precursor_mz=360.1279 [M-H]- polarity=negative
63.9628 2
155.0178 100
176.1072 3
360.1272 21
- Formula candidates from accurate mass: C13H22F3NO7 (+0.9 ppm), C19H23NO4S (+1.1 ppm), C13H29Cl2N3O2S (-1.6 ppm), C11H19F4N5O4 (-5.9 ppm), C14H21F2N5O2S (-8.9 ppm); 78 CHNOPSFCl formulas within 10 ppm
- Deduce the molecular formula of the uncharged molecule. C19H23NO4S
- Major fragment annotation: 176.1072 C11H14NO-, 155.0178 C7H7O2S-
- How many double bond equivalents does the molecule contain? 9
- SMILES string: CCCOc1ccc(CNC(=O)c2ccccc2S(C)(=O)=O)c(C)c1
- Instrument: Bruker timsTOF Pro 2
- Energy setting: 20 eV
- CCS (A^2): 194.3
